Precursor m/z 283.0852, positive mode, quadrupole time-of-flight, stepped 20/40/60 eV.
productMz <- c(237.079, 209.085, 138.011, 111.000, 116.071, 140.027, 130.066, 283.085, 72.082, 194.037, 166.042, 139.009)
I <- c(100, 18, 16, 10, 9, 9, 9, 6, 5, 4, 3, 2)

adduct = [M+H]+
formula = C13H15ClN2O3
smiles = CN(CC(=O)O)C1CCN(c2ccccc2Cl)C1=O
